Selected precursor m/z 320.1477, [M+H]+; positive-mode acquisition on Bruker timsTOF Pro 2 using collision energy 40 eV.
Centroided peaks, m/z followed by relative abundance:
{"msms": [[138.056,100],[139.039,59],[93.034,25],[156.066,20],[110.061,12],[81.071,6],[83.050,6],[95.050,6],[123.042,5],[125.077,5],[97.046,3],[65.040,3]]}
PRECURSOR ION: C15H21F3NO3+
FORMULA: C15H20F3NO3
SMILES: Cc1cc(CO)oc1C(=O)NC1CCCCC1CC(F)(F)F
